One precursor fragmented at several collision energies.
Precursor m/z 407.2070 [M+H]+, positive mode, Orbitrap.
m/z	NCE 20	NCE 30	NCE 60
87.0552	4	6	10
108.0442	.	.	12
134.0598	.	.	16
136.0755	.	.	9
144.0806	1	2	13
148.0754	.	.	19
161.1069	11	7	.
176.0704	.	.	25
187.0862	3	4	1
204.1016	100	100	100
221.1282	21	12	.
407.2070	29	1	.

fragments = 221.1282 C12H17N2O2+; 204.1016 C12H14NO2+; 176.0704 C10H10NO2+; 161.1069 C10H13N2+; 148.0754 C9H10NO+; 144.0806 C10H10N+; 134.0598 C8H8NO+; 108.0442 C6H6NO+
formula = C23H26N4O3
smiles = CCOc1ccc(N2CC(NC(=O)NCCn3ccc4ccccc43)CC2=O)cc1
